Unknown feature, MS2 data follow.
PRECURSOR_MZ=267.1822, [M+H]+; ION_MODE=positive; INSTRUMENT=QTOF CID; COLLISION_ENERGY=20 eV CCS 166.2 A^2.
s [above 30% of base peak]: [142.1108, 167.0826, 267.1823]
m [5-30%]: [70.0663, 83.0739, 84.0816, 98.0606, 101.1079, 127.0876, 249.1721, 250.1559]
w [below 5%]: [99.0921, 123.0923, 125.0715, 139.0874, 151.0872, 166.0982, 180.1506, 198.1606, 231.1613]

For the [M+H]+ case the neutral comes to 267.1822 - 1.0073 = 266.1749 Da.
Filtering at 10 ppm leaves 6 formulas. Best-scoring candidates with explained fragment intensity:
C10H23FN4O3 -1.9 ppm, 41%
C13H22N4O2 +2.4 ppm, 88%
C11H27N2O3P -3.8 ppm, 41%
C8H23ClN8 +5.6 ppm, 18%
C13H22N4O2 accounts for the largest share of fragment intensity and is selected (+2.4 ppm, RDBE 5).
Fragments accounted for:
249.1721 C13H21N4O+, loss of water (H2O)
167.0826 C8H11N2O2+, loss of C5H12N2
142.1108 C7H14N2O+, loss of C6H9N2O
101.1079 C5H13N2+, loss of C8H10N2O2
70.0663 C4H8N+, loss of C9H15N3O2; pyrrolinium (proline/pyrrolidine immonium)
Assigned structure C1(CN)CCCN1C(=O)COc1c(C)nn(C)c1C; molecular formula C13H22N4O2.
